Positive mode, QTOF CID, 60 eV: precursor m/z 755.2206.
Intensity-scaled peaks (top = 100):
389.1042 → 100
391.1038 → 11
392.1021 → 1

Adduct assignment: [2M+Na]+
Monoisotopic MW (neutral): 366.1150
Composition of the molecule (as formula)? C19H18N4O2S
Interpreted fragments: 389.1042 C19H18N4NaO2S+
